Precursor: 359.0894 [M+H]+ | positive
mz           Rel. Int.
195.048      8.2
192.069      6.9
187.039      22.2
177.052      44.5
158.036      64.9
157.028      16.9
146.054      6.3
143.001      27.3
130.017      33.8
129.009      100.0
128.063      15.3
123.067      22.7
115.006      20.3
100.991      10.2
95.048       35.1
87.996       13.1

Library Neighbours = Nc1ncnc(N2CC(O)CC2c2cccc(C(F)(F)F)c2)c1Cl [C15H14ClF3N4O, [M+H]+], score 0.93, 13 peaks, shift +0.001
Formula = C15H14ClF3N4O
Precursor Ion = C15H15ClF3N4O+
Smiles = Nc1ncnc(N2CC(O)CC2c2ccccc2C(F)(F)F)c1Cl
Instrument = Bruker timsTOF Pro 2
Collision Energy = 60 eV
Ccs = 174.2
